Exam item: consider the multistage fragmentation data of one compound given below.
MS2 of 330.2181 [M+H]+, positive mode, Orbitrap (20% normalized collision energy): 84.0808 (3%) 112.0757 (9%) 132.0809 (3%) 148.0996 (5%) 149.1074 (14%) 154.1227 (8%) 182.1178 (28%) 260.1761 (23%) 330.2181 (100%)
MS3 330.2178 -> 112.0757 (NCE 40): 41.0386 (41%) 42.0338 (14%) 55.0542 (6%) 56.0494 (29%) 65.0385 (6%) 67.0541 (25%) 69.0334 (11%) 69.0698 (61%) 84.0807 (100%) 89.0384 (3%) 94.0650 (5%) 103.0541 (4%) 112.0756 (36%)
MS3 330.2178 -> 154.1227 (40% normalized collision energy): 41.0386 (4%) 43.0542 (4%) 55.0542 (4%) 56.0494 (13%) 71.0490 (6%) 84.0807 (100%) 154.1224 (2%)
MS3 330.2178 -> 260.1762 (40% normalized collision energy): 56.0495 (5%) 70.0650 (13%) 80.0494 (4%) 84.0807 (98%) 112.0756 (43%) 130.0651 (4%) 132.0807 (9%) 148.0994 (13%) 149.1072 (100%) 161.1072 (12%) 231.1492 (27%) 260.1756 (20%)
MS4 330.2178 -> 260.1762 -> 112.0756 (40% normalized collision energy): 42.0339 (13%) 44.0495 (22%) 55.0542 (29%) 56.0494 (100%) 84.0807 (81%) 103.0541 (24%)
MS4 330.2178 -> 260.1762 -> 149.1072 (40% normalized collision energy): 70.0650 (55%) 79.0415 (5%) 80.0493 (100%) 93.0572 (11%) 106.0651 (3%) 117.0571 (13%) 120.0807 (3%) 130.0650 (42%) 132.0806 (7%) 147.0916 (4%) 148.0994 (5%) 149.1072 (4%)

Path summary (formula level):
C19H28N3O2+ -(C13H18N2O)-> C6H10NO+
C19H28N3O2+ -(C10H12N2O)-> C9H16NO+
C19H28N3O2+ -(C4H6O)-> C15H22N3O+ -(C9H12N2)-> C6H10NO+
C19H28N3O2+ -(C4H6O)-> C15H22N3O+ -(C6H9NO)-> C9H13N2+
Molecular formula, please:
C19H27N3O2
Suggested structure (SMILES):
CCCC(=O)N1CCCC(C(=O)N2CCCC2c2ccncc2)C1
